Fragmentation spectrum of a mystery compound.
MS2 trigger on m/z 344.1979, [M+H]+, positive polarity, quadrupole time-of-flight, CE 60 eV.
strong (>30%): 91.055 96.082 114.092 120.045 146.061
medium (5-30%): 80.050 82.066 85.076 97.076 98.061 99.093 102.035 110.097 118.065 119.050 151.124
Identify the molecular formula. C19H25N3O3. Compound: 2-({1-[4-(2-hydroxycyclopentyl)piperazin-1-yl]-1-oxopropan-2-yl}oxy)benzonitrile. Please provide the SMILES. CC(Oc1ccccc1C#N)C(=O)N1CCN(C2CCCC2O)CC1.
